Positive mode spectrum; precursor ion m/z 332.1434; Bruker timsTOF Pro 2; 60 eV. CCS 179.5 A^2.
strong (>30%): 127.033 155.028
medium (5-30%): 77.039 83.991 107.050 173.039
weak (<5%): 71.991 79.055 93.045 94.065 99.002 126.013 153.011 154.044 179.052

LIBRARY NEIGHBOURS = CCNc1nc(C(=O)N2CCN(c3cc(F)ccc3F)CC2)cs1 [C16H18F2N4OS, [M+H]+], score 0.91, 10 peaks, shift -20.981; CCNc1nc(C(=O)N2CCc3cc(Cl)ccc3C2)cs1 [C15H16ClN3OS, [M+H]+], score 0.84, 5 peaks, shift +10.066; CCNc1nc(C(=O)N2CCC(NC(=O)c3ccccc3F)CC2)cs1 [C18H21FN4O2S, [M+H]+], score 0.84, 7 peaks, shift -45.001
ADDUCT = [M+H]+
CANDIDATE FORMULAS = C14H22FN3O3S (-1.4 ppm), C17H21N3O2S (+2.0 ppm), C15H23FNO4P (+3.8 ppm), C14H25ClF3NS (+3.9 ppm); 53 CHNOPSFCl formulas within 10 ppm
FORMULA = C17H21N3O2S
FRAGMENTS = 155.028 C6H7N2OS+; 127.033 C5H7N2S+; 83.991 C3H2NS+
DIAGNOSTIC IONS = 77.039 = phenyl
SMILES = C(=O)(c1csc(NCC)n1)N1Cc2ccccc2OC(C)(C)C1
